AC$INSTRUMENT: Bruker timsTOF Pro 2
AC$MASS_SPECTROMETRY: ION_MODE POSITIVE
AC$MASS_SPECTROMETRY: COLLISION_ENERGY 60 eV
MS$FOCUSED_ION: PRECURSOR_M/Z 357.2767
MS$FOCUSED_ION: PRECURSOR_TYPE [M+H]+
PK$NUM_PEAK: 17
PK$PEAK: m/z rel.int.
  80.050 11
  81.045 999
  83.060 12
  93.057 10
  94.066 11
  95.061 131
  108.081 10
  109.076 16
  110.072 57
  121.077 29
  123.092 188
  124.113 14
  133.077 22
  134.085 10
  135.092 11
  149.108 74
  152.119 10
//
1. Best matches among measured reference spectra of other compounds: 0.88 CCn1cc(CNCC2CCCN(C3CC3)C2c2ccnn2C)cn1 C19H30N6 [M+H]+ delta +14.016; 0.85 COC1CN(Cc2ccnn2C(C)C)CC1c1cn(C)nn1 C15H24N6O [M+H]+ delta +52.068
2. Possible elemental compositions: C22H35F3 (+0.9 ppm), C20H32N6 (+1.6 ppm), C19H36N2O4 (+5.4 ppm); 12 CHNOPSFCl formulas within 10 ppm
3. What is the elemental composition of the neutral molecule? C20H32N6
4. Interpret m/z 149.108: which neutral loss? C11H20N4
5. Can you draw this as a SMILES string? CC(C)n1cc(CNCC2CCCN(C3CC3)C2c2ccnn2C)cn1
